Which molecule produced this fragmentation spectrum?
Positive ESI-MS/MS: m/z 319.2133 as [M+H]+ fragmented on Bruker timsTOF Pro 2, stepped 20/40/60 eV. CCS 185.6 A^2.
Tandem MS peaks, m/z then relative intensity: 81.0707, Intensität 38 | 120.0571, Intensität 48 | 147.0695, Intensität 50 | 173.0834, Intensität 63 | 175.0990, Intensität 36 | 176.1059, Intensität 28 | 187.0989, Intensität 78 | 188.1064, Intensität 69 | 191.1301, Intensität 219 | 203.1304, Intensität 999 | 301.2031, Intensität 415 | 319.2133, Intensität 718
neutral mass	318.2056
precursor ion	C17H27N4O2+
fragments	301.2031 C17H25N4O+, 203.1304 C11H15N4+, 191.1301 C10H15N4+, 187.0989 C10H11N4+, 173.0834 C9H9N4+
neutral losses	H2O (water) to 301.2031
formula	C17H26N4O2
rdbe	7
groups	alcohol, pyrazole
smiles	CC(C)(C)c1cc2c(NCCC3(O)CCOCC3)nccn2n1
